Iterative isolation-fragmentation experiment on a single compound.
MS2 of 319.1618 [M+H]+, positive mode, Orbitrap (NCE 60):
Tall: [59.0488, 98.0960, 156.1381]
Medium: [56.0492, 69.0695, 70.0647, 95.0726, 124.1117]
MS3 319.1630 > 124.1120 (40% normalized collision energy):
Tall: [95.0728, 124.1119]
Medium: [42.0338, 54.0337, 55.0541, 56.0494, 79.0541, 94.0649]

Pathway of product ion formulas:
C15H22F3N2O2+ -(C7H8F3NO2)-> C8H14N+
Formula: C15H21F3N2O2
Smiles: COCCN1CCC(COc2cccc(C(F)(F)F)n2)CC1
Name: 2-{[1-(2-methoxyethyl)piperidin-4-yl]methoxy}-6-(trifluoromethyl)pyridine
